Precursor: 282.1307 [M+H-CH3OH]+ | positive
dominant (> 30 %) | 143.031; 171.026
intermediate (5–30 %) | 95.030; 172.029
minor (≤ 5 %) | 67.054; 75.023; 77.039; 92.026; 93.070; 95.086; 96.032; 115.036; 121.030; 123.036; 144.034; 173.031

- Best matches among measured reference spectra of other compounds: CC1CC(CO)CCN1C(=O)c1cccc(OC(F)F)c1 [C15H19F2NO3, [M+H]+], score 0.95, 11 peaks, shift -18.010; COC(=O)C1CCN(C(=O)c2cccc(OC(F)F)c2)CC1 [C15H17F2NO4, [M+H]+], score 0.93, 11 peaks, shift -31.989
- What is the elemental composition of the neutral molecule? C16H21F2NO3
- Main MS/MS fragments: 171.026 C8H5F2O2+, 143.031 C7H5F2O+, 115.036 C6H5F2+, 95.086 C7H11+, 95.030 C6H4F+
- Write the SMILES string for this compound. COC1(C)CCCN(C(=O)c2cccc(OC(F)F)c2)CC1
- MS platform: Bruker timsTOF Pro 2
- CE: 40 eV
- CCS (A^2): 161.1
